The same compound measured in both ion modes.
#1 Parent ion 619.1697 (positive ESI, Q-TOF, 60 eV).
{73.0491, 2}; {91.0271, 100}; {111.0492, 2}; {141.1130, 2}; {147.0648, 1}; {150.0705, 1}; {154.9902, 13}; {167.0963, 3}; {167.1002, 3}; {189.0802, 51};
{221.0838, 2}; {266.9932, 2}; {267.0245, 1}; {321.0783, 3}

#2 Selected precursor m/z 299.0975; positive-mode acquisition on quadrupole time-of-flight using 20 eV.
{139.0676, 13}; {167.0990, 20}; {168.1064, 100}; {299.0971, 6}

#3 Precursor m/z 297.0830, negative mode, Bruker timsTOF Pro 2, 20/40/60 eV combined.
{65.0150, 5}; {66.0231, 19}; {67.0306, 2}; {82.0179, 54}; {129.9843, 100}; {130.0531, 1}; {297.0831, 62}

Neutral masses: 298.0902 from 619.1697 as [2M+Na]+; 298.0902 from 299.0975 as [M+H]+; 298.0903 from 297.0830 as [M-H]-.
FORMULA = C12H15FN4O2S
FRAGMENTS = from the [M+H]+ precursor, 168.1064 C9H13FN2+; 167.0990 C9H12FN2+; 139.0676 C7H8FN2+
SMILES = CCCNc1cccc(F)c1NS(=O)(=O)c1c[nH]cn1
